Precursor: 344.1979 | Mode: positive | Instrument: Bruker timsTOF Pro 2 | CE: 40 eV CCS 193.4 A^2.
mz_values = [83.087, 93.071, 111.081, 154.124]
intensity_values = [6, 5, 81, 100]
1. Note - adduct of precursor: [M+H]+
2. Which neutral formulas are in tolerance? C17H30NO4P (-1.8 ppm), C9H26FN9O2S (-2.3 ppm), C19H25N3O3 (+3.0 ppm), C11H30ClN7OS (-4.3 ppm), C14H25F4N3O2 (+6.8 ppm); 39 CHNOPSFCl formulas within 10 ppm
3. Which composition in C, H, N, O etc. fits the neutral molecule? C19H25N3O3
4. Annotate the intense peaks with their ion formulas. 154.124 C9H16NO+; 111.081 C7H11O+; 93.071 C7H9+; 83.087 C6H11+
5. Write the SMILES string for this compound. COc1cc(-c2noc(CN3CCC4(CCCOC4)C3)n2)ccc1C
